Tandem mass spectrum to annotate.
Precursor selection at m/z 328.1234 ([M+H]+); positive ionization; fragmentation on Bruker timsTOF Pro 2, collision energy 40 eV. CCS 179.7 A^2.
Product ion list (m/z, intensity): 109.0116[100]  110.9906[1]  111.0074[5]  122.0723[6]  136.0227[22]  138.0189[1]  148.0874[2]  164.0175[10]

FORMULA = C16H17N5OS
SMILES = c1csc(-c2nc(CN3CCN(c4cnccn4)CC3)co2)c1
NAME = 2-(4-{[2-(thiophen-2-yl)-1,3-oxazol-4-yl]methyl}piperazin-1-yl)pyrazine
